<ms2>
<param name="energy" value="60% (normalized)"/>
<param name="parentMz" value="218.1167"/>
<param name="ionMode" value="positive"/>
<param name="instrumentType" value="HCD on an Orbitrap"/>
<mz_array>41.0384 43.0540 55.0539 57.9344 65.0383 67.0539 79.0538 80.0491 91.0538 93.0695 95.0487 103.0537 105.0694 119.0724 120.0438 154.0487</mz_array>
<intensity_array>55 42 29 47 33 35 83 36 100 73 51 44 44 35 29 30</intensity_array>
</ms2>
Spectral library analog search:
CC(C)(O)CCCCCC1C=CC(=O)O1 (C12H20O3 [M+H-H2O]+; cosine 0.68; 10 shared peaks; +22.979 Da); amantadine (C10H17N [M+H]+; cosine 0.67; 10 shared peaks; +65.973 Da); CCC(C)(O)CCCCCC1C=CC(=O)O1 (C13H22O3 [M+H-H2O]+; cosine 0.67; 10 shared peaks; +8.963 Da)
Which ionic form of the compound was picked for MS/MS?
[M+H-H2O]+
Which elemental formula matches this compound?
C13H17NO3
MS2 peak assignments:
120.0438 C7H6NO+, 119.0724 C8H9N+, 80.0491 C5H6N+, 67.0539 C5H7+, 55.0539 C4H7+, 43.0540 C3H7+, 41.0384 C3H5+
SMILES:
CC(C)C1CCc2[nH]c(=O)c(C(=O)O)cc2C1
